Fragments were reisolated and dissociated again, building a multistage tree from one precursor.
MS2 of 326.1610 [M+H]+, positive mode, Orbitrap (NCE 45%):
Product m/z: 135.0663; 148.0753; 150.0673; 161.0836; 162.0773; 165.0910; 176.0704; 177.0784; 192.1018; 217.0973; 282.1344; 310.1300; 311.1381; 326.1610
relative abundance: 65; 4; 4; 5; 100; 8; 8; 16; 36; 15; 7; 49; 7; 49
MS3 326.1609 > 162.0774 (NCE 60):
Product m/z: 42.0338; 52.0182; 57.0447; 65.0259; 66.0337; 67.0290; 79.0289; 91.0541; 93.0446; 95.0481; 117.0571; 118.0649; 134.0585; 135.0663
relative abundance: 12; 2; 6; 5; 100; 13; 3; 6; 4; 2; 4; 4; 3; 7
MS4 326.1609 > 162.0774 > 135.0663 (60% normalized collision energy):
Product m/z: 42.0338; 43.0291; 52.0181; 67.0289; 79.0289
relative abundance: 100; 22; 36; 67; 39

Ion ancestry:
C17H20N5O2+ -(C10H12O2)-> C7H8N5+ -(CHN)-> C6H7N4+
Q: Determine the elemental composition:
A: C17H19N5O2
Q: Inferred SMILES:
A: COc1cc2c(cc1OC)CN(c1ccc3nnc(C)n3n1)CC2
